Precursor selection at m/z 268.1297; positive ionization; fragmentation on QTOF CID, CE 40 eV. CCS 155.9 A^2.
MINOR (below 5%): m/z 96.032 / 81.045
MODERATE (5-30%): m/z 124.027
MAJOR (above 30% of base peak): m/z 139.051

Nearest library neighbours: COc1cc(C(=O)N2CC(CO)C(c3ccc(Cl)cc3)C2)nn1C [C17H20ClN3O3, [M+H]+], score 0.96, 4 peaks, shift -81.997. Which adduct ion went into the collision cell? [M+H]+. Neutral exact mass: 267.1219. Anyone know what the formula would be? C12H17N3O4. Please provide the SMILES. COc1cc(C(=O)N2CCCC(C(=O)O)C2)nn1C. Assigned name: (3S)-1-(5-methoxy-1-methyl-1H-pyrazole-3-carbonyl)piperidine-3-carboxylic acid.
